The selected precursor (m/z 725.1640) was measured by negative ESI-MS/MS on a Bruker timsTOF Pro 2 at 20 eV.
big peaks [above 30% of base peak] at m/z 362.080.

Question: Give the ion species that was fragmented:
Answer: [2M-H]-
Question: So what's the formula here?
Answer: C18H18ClNO5
Question: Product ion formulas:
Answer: 362.080 C18H17ClNO5-
Question: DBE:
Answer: 10
